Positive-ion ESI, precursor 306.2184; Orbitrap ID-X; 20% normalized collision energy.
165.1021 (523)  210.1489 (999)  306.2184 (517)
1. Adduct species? [M+H]+
2. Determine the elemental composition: C17H27N3O2
3. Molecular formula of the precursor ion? C17H28N3O2+
4. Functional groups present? amide; piperidine; pyrazole
5. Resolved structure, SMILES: Cc1cc(C)n(CCCC(=O)N2CCC3(CCCO3)CC2)n1
